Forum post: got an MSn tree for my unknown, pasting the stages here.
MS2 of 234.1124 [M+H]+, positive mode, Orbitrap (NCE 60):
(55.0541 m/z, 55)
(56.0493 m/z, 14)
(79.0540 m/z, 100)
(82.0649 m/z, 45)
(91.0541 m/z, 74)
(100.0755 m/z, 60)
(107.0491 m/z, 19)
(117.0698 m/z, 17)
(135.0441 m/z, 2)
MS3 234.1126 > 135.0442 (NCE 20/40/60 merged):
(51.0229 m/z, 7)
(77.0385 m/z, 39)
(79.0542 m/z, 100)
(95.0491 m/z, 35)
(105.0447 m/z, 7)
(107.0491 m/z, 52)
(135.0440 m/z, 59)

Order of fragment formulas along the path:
C13H16NO3+ -(C5H9NO)-> C8H7O2+
1. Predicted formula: C13H15NO3
2. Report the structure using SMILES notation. O=C(O)C(c1ccccc1)N1CCCCC1=O
